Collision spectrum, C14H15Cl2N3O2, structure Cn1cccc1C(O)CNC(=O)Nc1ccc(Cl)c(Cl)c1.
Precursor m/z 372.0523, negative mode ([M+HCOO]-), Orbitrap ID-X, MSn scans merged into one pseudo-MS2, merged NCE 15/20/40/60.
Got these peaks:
- +++ >30%: 41.9983 [CNO-]; 159.9722 [C6H4Cl2N-]; 165.0664 [C8H9N2O2-]; 326.0458 [C14H14Cl2N3O2-]
- ++ 5-30%: 137.0720 [C7H9N2O-]
- + <5%: 66.0348 [C4H4N-]; 123.9957 [C6H3ClN-]
